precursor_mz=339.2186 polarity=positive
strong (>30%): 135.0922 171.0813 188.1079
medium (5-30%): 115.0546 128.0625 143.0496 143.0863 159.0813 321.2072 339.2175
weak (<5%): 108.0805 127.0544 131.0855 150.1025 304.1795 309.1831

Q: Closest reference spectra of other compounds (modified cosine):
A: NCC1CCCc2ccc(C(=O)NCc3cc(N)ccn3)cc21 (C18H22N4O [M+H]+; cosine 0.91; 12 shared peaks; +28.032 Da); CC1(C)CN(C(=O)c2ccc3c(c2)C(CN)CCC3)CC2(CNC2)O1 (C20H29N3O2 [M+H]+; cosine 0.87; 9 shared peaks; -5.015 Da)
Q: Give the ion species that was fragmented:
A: [M+H]+
Q: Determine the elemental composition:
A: C20H26N4O
Q: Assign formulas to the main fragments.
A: 188.1079 C12H14NO+, 171.0813 C12H11O+, 143.0863 C11H11+, 143.0496 C10H7O+, 135.0922 C8H11N2+
Q: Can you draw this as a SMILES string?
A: CN(C)c1ccnc(CNC(=O)c2ccc3c(c2)C(CN)CCC3)c1
Q: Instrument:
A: Bruker timsTOF Pro 2
Q: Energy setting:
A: 40 eV
Q: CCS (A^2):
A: 193.2
